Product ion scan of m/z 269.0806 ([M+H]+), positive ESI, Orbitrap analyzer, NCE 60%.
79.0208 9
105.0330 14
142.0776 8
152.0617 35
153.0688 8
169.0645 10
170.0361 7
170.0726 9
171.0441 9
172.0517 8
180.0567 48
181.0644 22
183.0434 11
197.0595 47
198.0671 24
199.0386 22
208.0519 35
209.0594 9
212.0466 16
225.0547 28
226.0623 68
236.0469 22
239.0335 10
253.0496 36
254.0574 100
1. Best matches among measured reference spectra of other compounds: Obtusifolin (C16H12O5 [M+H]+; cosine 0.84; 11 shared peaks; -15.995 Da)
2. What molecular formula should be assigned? C16H12O4
3. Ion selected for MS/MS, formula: C16H13O4+
4. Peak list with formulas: 254.0574 C15H10O4+, 226.0623 C14H10O3+, 180.0567 C13H8O+
5. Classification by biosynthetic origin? Polyketides; Polycyclic aromatic polyketides; Anthraquinones and anthrones
6. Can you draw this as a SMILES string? COc1c(C)c(O)cc2c1C(=O)c1ccccc1C2=O
7. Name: Rubiadin 1-methyl ether
8. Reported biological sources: Morinda lucida, Morinda citrifolia and others
